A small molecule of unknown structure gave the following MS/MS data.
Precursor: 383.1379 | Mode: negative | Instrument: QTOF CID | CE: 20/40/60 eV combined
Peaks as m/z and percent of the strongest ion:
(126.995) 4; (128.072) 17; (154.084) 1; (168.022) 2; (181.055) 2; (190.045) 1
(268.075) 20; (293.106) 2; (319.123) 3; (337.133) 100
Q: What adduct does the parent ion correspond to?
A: [M+HCOO]-
Q: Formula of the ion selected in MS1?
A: C18H24ClN2O5-
Q: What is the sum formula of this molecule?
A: C17H23ClN2O3
Q: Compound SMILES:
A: O=C(NCc1cc(Cl)ccc1N1CCOCC1)C1CCOCC1
